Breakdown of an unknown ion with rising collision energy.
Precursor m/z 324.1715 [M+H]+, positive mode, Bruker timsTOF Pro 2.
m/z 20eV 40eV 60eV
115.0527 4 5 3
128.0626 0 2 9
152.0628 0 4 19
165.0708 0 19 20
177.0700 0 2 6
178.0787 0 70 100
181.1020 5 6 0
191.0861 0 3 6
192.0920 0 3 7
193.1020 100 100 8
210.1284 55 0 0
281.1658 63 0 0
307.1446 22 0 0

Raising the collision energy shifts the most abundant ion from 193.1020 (C15H13+) to 178.0787 (C14H10+).
{"fragments": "307.1446 C19H19N2O2+, 281.1658 C18H21N2O+, 210.1284 C15H16N+, 193.1020 C15H13+, 178.0787 C14H10+, 165.0708 C13H9+, 152.0628 C12H8+", "formula": "C19H21N3O2", "smiles": "CC(NC(N)=O)C(=O)N1CC=C(c2cccc3ccccc23)CC1"}
